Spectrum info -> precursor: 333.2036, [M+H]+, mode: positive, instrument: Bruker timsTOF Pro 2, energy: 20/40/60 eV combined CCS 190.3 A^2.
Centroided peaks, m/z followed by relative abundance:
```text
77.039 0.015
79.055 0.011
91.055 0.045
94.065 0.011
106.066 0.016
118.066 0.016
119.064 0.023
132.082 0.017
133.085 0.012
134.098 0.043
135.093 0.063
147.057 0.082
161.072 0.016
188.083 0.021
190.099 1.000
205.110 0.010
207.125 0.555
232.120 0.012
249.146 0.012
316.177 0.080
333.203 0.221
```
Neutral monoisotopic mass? 332.1961. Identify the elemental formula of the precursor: C16H25N6O2+. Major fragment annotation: 207.125 C10H15N4O+; 190.099 C10H12N3O+; 147.057 C8H7N2O+. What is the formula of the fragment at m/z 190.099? C10H12N3O+. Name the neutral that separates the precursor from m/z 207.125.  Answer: C6H10N2O. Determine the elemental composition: C16H24N6O2. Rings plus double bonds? 8. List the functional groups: amide, tertiary amine, piperidine, pyrazole. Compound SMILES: CCCCc1nc(CN2CCCC(c3cc(C(N)=O)[nH]n3)C2)no1.
